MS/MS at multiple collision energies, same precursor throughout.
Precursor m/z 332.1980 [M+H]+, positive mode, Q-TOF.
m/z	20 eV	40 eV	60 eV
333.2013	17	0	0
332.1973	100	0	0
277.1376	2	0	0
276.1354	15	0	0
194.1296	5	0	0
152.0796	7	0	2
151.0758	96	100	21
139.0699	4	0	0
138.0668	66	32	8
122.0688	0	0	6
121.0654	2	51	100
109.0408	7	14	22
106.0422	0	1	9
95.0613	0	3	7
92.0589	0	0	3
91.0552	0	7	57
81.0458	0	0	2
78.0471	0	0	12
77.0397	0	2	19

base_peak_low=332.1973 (C18H26N3O3+); base_peak_high=121.0654 (C8H9O+)
1. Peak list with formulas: 276.1354 C14H18N3O3+; 151.0758 C9H11O2+; 138.0668 C6H8N3O+; 121.0654 C8H9O+; 109.0408 C5H5N2O+; 91.0552 C7H7+; 78.0471 C6H6+; 77.0397 C6H5+
2. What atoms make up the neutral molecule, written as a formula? C18H25N3O3
3. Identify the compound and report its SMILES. COc1ccc(CN(C(=O)c2ccnn2C)C(C)(C)C)c(OC)c1
